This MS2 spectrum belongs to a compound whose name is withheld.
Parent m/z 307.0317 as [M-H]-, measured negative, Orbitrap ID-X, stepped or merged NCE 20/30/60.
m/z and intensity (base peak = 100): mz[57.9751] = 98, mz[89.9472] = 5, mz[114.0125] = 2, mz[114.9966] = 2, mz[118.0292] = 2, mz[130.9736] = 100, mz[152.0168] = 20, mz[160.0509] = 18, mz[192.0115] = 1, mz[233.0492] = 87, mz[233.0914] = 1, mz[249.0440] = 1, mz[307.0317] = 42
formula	C12H12N4O2S2
smiles	Cc1nnc(SCC(=O)Nc2oc(C)c(C)c2C#N)s1
